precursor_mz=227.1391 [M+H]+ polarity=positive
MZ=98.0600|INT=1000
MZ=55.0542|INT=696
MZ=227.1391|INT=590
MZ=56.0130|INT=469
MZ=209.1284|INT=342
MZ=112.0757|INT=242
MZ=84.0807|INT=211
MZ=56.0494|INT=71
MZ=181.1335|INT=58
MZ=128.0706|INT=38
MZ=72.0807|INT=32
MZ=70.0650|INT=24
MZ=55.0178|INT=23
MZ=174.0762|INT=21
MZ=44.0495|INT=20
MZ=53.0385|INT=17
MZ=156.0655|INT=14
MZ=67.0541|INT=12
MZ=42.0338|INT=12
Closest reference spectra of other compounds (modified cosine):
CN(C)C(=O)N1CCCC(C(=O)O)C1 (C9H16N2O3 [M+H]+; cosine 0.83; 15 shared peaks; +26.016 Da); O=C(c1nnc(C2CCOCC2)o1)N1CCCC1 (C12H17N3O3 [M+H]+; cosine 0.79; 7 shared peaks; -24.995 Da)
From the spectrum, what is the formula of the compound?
C11H18N2O3
What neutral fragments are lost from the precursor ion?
H2O (water) to 209.1284
Are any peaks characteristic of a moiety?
84.0807 = tetrahydropyridinium (piperidine type); 70.0650 = pyrrolinium (proline/pyrrolidine immonium)
Structural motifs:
carboxylic acid, urea, piperidine, pyrrolidine
Proper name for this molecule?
1-(pyrrolidine-1-carbonyl)piperidine-3-carboxylic acid
Translate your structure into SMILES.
O=C(O)C1CCCN(C(=O)N2CCCC2)C1
Instrument:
Orbitrap ID-X, MSn scans merged into one pseudo-MS2
Energy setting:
stepped or merged NCE 20/30/40/60
